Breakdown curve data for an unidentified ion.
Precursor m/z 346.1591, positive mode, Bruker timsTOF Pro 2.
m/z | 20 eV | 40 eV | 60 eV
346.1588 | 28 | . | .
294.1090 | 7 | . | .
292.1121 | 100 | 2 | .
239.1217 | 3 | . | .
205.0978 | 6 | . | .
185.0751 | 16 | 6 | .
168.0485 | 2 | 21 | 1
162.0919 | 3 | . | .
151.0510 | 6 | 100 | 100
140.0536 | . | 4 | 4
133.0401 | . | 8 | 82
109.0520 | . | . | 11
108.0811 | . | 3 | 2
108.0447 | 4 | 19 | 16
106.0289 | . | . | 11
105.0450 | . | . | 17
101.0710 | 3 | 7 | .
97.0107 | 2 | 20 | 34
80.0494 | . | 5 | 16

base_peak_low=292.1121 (C14H18N3O2S+); base_peak_high=151.0510 (C7H7N2O2+)
ADDUCT: [M+H]+
FRAGMENTS: 292.1121 C14H18N3O2S+; 185.0751 C8H13N2OS+; 168.0485 C8H10NOS+; 151.0510 C7H7N2O2+; 133.0401 C7H5N2O+; 109.0520 C6H7NO+; 108.0447 C6H6NO+; 106.0289 C6H4NO+
FORMULA: C18H23N3O2S
SMILES: CCN(Cc1cccs1)C(=O)NCc1ccc(OCC2CC2)nc1
